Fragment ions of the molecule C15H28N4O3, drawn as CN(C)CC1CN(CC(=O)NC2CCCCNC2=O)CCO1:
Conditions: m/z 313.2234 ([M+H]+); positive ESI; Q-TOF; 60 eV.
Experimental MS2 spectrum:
84.081: 100, 112.075: 50, 141.103: 21, 70.065: 18, 113.107: 15, 72.080: 13, 82.066: 9, 94.064: 7, 74.060: 7, 96.081: 7, 84.043: 4
